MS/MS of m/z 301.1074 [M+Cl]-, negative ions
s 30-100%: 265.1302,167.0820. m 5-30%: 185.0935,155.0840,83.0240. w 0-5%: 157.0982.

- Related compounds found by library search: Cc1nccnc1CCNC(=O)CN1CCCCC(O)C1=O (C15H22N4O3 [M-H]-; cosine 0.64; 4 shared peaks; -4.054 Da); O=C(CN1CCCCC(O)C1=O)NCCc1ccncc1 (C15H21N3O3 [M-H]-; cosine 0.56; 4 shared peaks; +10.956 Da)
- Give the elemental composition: C12H18N4O3
- What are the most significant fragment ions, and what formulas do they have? 265.1302 C12H17N4O3-; 185.0935 C8H13N2O3-; 167.0820 C8H11N2O2-
- Translate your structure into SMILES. O=C(CN1CCCCC(O)C1=O)NCc1ncc[nH]1
- Which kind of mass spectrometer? Bruker timsTOF Pro 2
- Which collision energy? stepped 20/40/60 eV
- CCS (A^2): 178.0
